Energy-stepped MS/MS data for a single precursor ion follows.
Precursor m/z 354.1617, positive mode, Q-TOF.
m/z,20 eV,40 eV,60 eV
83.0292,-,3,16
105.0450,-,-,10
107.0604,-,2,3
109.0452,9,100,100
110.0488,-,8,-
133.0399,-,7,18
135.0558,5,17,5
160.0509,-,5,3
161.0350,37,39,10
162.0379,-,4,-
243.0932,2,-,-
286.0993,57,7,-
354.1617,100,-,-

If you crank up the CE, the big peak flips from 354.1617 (C20H21FN3O2+) to 109.0452 (C7H6F+).
Adduct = [M+H]+
Fragments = 286.0993 C15H13FN3O2+, 161.0350 C8H5N2O2+, 135.0558 C7H7N2O+, 133.0399 C7H5N2O+, 109.0452 C7H6F+
Formula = C20H20FN3O2
Smiles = O=C(c1ccc2[nH]c(=O)[nH]c2c1)N(Cc1cccc(F)c1)C1CCCC1
